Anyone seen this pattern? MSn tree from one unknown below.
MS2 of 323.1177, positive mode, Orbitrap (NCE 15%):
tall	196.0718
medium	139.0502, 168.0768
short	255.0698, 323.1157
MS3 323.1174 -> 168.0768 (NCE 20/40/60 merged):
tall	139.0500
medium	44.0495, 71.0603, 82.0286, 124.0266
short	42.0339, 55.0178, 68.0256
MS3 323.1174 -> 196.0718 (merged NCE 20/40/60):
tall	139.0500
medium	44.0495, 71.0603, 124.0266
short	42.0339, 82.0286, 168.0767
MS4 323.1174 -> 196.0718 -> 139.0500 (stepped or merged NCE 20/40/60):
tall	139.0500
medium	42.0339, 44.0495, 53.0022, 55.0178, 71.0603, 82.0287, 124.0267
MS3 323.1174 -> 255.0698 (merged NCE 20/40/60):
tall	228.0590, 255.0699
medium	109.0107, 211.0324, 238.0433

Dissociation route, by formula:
C14H19N4O3S+ -(C7H9NOS)-> C7H10N3O2+
C14H19N4O3S+ -(C6H9NS)-> C8H10N3O3+ -(C2H3NO)-> C6H7N2O2+
C14H19N4O3S+ -(CH8O3)-> C13H11N4S+
What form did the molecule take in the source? [M+H]+
Elemental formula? C14H18N4O3S
Structure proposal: COc1nn(C)cc1C(=O)NCC(=O)NCCc1cccs1
